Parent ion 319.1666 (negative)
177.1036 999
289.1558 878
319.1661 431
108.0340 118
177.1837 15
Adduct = [M-H]-
Formula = C17H24N2O4
Smiles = O=C(Nc1ccc(OC2CCCC2)nc1)C1(CO)CCOCC1
Instrument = Bruker timsTOF Pro 2
Collision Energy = 20 eV
Ccs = 187.0
